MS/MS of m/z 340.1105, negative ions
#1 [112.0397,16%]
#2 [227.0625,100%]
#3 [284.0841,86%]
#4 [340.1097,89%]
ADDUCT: [M-H]-
FORMULA: C18H16FN3O3
GROUPS: amide; benzene ring; aryl fluoride
SMILES: CCC(=O)NCC(=O)Nc1ccc2nc(-c3ccc(F)cc3)oc2c1
INSTRUMENT: Bruker timsTOF Pro 2
COLLISION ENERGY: 20 eV
CCS: 197.2
